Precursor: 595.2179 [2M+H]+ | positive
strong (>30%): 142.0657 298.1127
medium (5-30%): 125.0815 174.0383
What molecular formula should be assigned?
C15H15N5S
Which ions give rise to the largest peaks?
298.1127 C15H16N5S+; 174.0383 C10H8NS+; 142.0657 C10H8N+; 125.0815 C5H9N4+
Which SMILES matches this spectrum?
n1cc(CSc2nnc(N)n2C2CC2)cc2ccccc12
Which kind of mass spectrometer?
Bruker timsTOF Pro 2
Which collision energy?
stepped 20/40/60 eV
Collision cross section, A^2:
228.7
